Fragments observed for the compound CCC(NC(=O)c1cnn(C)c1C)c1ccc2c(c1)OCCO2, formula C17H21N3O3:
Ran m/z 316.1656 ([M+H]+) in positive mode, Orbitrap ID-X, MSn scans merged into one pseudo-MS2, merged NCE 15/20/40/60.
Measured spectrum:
51.023 21
52.031 4
77.038 13 C6H5+
78.046 9 C6H6+
91.054 8 C7H7+
93.070 4 C7H9+
95.049 19 C6H7O+
103.054 6 C8H7+
105.033 7 C7H5O+
121.065 8 C8H9O+
123.044 14 C7H7O2+
123.055 15 C6H7N2O+
136.052 10 C8H8O2+
140.082 5 C6H10N3O+
149.060 88 C9H9O2+
177.091 100 C11H13O2+
